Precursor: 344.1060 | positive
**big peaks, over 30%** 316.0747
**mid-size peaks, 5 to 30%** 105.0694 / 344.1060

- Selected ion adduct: [M+H]+
- Formulas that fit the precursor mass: C17H17N3O3S (-1.0 ppm), C12H20F2NO6P (-2.6 ppm), C12H17F4N3O2S (+2.8 ppm); 39 CHNOPSFCl formulas within 5 ppm
- What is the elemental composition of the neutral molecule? C17H17N3O3S
- Precursor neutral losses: C2H4 (ethylene) to 316.0747
- Compound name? ethyl 5-methyl-4-oxo-3-(2-phenylethyl)-3,4-dihydrothieno[3,4-d][1,2,3]triazine-7-carboxylate
- Deduced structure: CCOC(=O)c1sc(C)c2c(=O)n(CCc3ccccc3)nnc12
- Instrument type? Orbitrap ID-X
- CE: 20% (normalized)
